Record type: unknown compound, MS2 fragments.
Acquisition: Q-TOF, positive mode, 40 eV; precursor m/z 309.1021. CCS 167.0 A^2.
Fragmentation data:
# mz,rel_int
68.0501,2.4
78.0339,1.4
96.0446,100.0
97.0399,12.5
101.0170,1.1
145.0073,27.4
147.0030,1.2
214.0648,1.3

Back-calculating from [M+H]+, 309.1021 - 1.0073 yields a neutral mass of 308.0948 Da.
Elemental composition C13H16N4O3S (+1.7 ppm, RDBE 8), picked from 54 formulas within 10 ppm.
Candidate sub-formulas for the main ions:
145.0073 C4H5N2O2S+, loss of C9H12N2O
96.0446 C5H6NO+, loss of C8H11N3O2S
Compound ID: 3-({1-[(1-methyl-1H-pyrazol-5-yl)sulfonyl]pyrrolidin-3-yl}oxy)pyridine; molecular formula C13H16N4O3S; SMILES Cn1nccc1S(=O)(=O)N1CCC(Oc2cccnc2)C1
